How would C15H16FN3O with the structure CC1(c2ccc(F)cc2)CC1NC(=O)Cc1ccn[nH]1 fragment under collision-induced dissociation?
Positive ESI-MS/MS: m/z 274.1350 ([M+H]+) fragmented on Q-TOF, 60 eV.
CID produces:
* 109.0452 | 100
* 81.0453 | 71
* 133.0451 | 19
* 134.0527 | 16
* 83.0298 | 13
* 103.0548 | 12
* 151.0795 | 6
* 77.0393 | 6
* 150.0720 | 6
* 128.0623 | 6
* 127.0547 | 5
* 146.0534 | 4
* 123.0608 | 4
* 147.0602 | 3
* 129.0699 | 3
* 101.0396 | 2
Ion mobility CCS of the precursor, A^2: 169.9
